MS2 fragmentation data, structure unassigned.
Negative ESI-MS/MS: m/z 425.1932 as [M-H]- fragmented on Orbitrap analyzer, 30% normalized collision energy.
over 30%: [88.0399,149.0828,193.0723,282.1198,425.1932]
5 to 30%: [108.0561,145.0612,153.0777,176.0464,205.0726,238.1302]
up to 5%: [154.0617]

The [M-H]- assignment implies a neutral mass of 425.1932 + 1.0073 = 426.2005 Da.
Mass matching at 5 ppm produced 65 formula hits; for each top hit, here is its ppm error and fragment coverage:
C17H30F3N4O3P -0.7 ppm, 98%
C15H35N6O2PS2 +1.0 ppm, 78%
C18H30ClF3N4O2 -1.1 ppm, 78%
C21H26N6O4 -2.5 ppm, 98%
C12H28FN10O4P -2.8 ppm, 100%
Tie-break: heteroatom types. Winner C21H26N6O4 (-2.5 ppm, RDBE 12); runner-up C12H28FN10O4P needs more element kinds.
Fragment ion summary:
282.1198 C11H16N5O4-, loss of C10H9N
193.0723 C8H9N4O2-, loss of C13H16N2O2
149.0828 C7H9N4-, loss of C14H16N2O4
108.0561 C5H6N3-, loss of C16H19N3O4
88.0399 C3H6NO2-, loss of C18H19N5O2
Candidate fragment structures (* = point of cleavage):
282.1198 *C(NC(=O)C(N)Cc1cnc[nH]1)C(=O)NC(C)C(=O)O
193.0723 *C(=O)C(*)NC(=O)C(N)Cc1cnc[nH]1
108.0561 *C(N)Cc1cnc[nH]1
88.0399 *NC(C)C(=O)O
Identification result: His-[D-2-ME-Trp]-Ala (C21H26N6O4) with SMILES C(=O)(NC(Cc1c(C)[nH]c2ccccc12)C(=O)NC(C)C(=O)O)C(N)Cc1cnc[nH]1.
